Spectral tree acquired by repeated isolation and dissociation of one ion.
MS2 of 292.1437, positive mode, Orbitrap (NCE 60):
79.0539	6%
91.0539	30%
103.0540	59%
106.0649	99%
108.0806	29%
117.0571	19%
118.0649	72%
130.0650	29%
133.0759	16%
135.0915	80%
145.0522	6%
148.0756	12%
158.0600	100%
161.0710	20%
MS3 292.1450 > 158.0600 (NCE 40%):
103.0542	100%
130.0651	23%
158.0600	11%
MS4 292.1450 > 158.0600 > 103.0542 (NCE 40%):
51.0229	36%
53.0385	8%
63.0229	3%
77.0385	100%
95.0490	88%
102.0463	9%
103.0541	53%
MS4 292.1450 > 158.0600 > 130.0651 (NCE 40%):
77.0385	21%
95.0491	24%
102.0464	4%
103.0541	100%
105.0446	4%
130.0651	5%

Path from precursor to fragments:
C18H18N3O+ -(C8H10N2)-> C10H8NO+ -(C2HNO)-> C8H7+
C18H18N3O+ -(C8H10N2)-> C10H8NO+ -(CO)-> C9H8N+
adduct	[M+H]+
formula	C18H17N3O
smiles	c1ccc2cc(C(=O)N3CCc4ncccc4C3)[nH]c2c1C
